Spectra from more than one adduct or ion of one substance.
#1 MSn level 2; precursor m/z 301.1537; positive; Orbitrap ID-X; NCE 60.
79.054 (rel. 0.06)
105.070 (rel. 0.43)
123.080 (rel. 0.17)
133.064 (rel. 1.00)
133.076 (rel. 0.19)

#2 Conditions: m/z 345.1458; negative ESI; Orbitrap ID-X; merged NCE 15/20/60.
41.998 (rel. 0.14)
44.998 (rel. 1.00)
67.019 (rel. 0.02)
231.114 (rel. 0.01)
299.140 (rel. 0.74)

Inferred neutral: 300.1464 from 301.1537 as [M+H]+, 300.1476 from 345.1458 as [M+HCOO]-
{"formula": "C17H20N2O3", "fragments": "from the [M+H]+ precursor, 133.064 C9H9O+, 105.070 C8H9+", "smiles": "Cc1ccc(C(=O)NCCCNC(=O)c2ccco2)cc1C"}
